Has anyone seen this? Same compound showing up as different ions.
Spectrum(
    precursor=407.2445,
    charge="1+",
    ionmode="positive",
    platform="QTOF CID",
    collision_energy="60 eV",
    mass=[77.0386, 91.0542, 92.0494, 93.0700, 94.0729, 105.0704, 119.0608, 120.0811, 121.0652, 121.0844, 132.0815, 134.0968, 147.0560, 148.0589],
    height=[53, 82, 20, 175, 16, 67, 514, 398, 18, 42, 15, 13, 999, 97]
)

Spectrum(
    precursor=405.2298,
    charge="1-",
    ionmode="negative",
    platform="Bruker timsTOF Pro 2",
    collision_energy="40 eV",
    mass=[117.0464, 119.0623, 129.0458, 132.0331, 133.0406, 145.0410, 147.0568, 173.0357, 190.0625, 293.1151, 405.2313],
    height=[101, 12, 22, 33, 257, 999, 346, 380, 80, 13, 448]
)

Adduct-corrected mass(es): 406.2372 from 407.2445 as [M+H]+, 406.2371 from 405.2298 as [M-H]-.
Question: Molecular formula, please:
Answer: C24H30N4O2
Question: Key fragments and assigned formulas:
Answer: from the [M-H]- precursor, 173.0357 C9H5N2O2-, 147.0568 C8H7N2O-, 145.0410 C8H5N2O-, 133.0406 C7H5N2O-, 117.0464 C7H5N2-
Question: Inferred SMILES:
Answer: CN(Cc1ccccc1CNC(=O)Cn1c(=O)[nH]c2ccccc21)C1CCCCC1
